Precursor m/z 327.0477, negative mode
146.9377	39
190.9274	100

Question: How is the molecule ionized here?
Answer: [M-H]-
Question: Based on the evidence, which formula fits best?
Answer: C16H13ClN4S
Question: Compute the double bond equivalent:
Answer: 12
Question: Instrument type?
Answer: Orbitrap ID-X
Question: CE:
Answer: 15% (normalized)
